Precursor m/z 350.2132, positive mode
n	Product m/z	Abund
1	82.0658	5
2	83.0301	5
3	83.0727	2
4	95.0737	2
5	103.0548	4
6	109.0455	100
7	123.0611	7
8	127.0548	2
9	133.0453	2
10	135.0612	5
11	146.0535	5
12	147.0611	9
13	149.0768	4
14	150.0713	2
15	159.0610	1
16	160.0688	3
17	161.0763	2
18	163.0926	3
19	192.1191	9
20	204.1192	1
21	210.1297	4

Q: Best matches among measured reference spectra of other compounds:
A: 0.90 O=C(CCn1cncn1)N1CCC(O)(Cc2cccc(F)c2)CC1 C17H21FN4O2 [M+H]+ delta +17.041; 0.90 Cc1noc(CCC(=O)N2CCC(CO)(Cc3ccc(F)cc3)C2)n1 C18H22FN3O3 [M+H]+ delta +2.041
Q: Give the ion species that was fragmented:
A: [M+H]+
Q: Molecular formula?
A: C20H28FNO3
Q: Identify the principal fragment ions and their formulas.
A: 192.1191 C12H15FN+; 147.0611 C10H8F+; 109.0455 C7H6F+
Q: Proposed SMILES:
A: C(c1ccc(F)cc1)C1(CO)CCN(C(=O)COC2CCCCC2)C1
Q: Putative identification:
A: 2-(cyclohexyloxy)-1-{3-[(4-fluorophenyl)methyl]-3-(hydroxymethyl)pyrrolidin-1-yl}ethan-1-one
Q: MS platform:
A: Bruker timsTOF Pro 2
Q: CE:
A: 60 eV
Q: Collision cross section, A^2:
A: 185.2
